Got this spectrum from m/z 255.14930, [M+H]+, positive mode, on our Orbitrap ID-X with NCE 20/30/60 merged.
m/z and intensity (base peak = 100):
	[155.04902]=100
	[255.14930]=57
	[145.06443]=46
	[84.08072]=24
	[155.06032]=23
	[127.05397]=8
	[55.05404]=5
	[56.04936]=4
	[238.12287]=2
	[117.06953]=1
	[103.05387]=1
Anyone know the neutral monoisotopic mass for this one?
254.1419
Which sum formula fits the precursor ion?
C16H19N2O+
Which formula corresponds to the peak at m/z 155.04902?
C11H7O+
Molecular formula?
C16H18N2O
Unsaturation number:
9
Which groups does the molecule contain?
amide, secondary amine, benzene ring, piperidine
2D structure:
O=C(NC1CCNCC1)c1ccc2ccccc2c1
